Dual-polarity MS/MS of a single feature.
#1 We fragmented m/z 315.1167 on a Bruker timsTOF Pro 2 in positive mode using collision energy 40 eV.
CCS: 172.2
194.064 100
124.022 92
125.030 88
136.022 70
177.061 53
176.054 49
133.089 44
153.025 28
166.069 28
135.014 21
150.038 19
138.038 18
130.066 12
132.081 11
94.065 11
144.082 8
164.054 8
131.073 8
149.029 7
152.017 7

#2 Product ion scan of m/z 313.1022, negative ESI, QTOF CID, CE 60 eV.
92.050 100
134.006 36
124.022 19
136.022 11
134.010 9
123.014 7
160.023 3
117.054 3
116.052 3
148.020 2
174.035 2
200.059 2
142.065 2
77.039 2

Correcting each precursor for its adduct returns 314.1094 from 315.1167 as [M+H]+; 314.1095 from 313.1022 as [M-H]-.
Molecular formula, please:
C17H18N2O2S
Label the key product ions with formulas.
from the [M+H]+ precursor, 194.064 C10H12NOS+; 177.061 C10H11NS+; 136.022 C7H6NS+; 125.030 C6H7NS+; 124.022 C6H6NS+
Give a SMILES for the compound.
C1CCS(=O)c2ccccc2N1CC(=O)Nc1ccccc1
Name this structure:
2-(1-oxo-2,3,4,5-tetrahydro-1lambda4,5-benzothiazepin-5-yl)-N-phenylacetamide
